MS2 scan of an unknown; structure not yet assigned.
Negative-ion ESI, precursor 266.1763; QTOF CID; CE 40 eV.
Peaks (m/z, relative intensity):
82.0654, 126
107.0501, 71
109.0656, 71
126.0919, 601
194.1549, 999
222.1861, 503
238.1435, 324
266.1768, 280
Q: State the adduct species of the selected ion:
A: [M-H]-
Q: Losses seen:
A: CO2 (carbon dioxide) to 222.1861
Q: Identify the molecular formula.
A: C15H25NO3
Q: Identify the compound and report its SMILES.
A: CCC1(C(=O)N2CCCC(CCC(=O)O)C2)CCC1
